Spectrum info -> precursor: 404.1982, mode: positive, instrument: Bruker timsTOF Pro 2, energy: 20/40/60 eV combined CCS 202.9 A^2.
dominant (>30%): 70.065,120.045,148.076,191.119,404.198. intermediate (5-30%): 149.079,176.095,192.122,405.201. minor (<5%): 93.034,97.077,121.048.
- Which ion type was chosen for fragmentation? [M+H]+
- Candidate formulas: C24H25N3O3 (+3.3 ppm), C18H33ClF3NOS (-3.5 ppm), C20H31ClFNO4 (-4.1 ppm), C13H25N9O6 (-4.6 ppm); 98 CHNOPSFCl formulas within 10 ppm
- Anyone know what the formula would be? C24H25N3O3
- Peak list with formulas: 191.119 C11H15N2O+; 176.095 C10H12N2O+; 148.076 C9H10NO+; 120.045 C7H6NO+; 93.034 C6H5O+; 70.065 C4H8N+
- How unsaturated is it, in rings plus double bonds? 14
- What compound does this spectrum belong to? 2-[4-(4-hydroxyphenyl)piperazin-1-yl]-N-(2-phenoxyphenyl)acetamide
- Best-matching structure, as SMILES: O=C(CN1CCN(c2ccc(O)cc2)CC1)Nc1ccccc1Oc1ccccc1
